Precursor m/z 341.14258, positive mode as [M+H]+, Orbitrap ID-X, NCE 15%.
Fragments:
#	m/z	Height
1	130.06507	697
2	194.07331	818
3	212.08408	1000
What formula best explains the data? C20H21ClN2O
Can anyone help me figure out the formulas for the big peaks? 212.08408 C11H15ClNO+; 194.07331 C11H13ClN+; 130.06507 C9H8N+
Seeing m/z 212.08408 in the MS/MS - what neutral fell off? C9H7N
Chemical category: Organoheterocyclic compounds > Piperidines > Phenylpiperidines
Contained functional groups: alcohol; tertiary amine; benzene ring; indole; piperidine; aryl chloride
Canonical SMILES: OC1(c2ccc(Cl)cc2)CCN(Cc2c[nH]c3ccccc23)CC1
